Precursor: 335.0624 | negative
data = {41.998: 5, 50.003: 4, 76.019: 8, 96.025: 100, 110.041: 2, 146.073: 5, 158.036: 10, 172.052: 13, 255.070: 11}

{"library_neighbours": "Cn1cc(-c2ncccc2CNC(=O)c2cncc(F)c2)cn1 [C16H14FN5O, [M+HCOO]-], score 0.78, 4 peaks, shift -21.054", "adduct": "[M-H]-", "neutral_mass": "336.0692", "formula": "C14H13FN4O3S", "fragments": "255.070 C13H8FN4O-, 146.073 C8H8N3-, 96.025 C5H3FN-, 76.019 C5H2N-, 41.998 CNO-", "rdbe": "10", "smiles": "CN1c2ccc(NC(=O)c3cncc(F)c3)cc2N(C)S1(=O)=O", "instrument": "Orbitrap ID-X", "collision_energy": "NCE 60%"}
